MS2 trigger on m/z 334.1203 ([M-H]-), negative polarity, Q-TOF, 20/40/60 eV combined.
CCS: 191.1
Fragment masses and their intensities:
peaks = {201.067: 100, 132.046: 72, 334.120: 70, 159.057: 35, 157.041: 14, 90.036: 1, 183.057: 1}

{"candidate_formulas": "C19H17N3O3 (+1.7 ppm), C8H20ClF2N7O3 (-2.5 ppm), C10H23ClFN3O6 (+4.9 ppm); 58 CHNOPSFCl formulas within 10 ppm", "formula": "C19H17N3O3", "fragments": "201.067 C11H9N2O2-; 159.057 C9H7N2O-; 157.041 C9H5N2O-; 132.046 C8H6NO-", "smiles": "Cc1ccc2oc(C(=O)Nc3ccc4c(c3)CCCC(=O)N4)cc2n1"}
